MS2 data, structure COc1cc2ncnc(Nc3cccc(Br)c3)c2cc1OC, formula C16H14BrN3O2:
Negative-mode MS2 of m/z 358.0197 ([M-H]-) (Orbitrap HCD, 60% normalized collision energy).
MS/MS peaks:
abundant (> 30 %): 78.9184	299.9767 | less abundant (5–30 %): 192.0555	220.0507	234.0665	313.9926	327.9715	341.9874
